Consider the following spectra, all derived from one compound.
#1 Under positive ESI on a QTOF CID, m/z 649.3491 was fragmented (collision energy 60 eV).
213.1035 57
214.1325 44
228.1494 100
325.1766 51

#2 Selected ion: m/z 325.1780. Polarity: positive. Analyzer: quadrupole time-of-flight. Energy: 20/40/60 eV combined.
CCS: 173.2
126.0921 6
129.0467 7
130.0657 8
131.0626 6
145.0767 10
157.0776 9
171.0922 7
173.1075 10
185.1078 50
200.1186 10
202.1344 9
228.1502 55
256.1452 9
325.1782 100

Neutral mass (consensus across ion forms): 324.1709 from 649.3491 as [2M+H]+; 324.1707 from 325.1780 as [M+H]+
Which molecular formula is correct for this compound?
C17H20N6O
For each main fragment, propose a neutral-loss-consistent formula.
from the [2M+H]+ precursor, 325.1766 C17H21N6O+, 228.1494 C14H18N3+, 214.1325 C13H16N3+, 213.1035 C13H13N2O+
2D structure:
C(=O)(C(C)n1cncn1)N1CCCN(c2ccccc2C#N)CC1
Compound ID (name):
2-{4-[2-(1H-1,2,4-triazol-1-yl)propanoyl]-1,4-diazepan-1-yl}benzonitrile
